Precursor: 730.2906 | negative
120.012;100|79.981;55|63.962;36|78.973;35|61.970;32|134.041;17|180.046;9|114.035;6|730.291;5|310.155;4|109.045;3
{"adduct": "[M-H]-", "formula": "C35H46FN5O9S", "groups": "amide, lactam, sulfonamide, carbamate, benzene ring, pyrrolidine, aryl fluoride", "smiles": "CC(C)(C)OC(=O)NC1CCCCCC=CC2CC2(C(=O)NS(=O)(=O)C2CC2)NC(=O)C2CC(OC(=O)N3Cc4cccc(F)c4C3)CN2C1=O", "name": "Danoprevir", "instrument": "Orbitrap ID-X, MSn scans merged into one pseudo-MS2", "collision_energy": "merged NCE 20/30/40/60"}
